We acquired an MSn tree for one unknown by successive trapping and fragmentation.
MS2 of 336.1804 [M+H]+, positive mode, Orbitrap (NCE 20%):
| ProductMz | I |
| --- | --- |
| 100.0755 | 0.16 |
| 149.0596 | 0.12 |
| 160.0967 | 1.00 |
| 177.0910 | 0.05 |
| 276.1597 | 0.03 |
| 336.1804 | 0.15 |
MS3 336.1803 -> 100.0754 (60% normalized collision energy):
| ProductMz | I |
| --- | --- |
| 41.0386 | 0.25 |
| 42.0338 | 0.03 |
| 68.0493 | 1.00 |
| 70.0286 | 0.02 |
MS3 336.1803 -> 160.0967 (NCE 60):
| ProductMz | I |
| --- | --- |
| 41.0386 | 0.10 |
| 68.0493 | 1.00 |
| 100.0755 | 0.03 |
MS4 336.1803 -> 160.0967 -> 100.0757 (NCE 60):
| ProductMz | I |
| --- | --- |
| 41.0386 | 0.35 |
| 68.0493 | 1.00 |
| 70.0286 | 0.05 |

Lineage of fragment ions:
C18H26NO5+ -(C13H16O4)-> C5H10NO+
C18H26NO5+ -(C11H12O2)-> C7H14NO3+ -(C2H4O2)-> C5H10NO+
Question: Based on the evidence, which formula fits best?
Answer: C18H25NO5
Question: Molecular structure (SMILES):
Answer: CCOc1ccccc1CCC(=O)N1CC(OC)CC1C(=O)OC
